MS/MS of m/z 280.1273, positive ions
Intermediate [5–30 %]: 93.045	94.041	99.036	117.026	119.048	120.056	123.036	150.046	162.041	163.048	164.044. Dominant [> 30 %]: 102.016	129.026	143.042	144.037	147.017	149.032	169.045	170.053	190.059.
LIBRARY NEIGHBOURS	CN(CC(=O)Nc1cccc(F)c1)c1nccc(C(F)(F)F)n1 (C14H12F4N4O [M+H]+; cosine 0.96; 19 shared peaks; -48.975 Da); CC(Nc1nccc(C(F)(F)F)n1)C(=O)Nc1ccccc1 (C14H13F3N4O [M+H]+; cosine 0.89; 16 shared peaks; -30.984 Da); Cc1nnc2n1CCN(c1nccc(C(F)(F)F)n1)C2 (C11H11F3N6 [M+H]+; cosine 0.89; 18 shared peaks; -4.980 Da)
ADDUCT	[M+H]+
FORMULA	C11H16F3N3O2
SMILES	CN(CC(C)(CO)CO)c1nccc(C(F)(F)F)n1
INSTRUMENT	Bruker timsTOF Pro 2
COLLISION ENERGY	60 eV
CCS	157.4
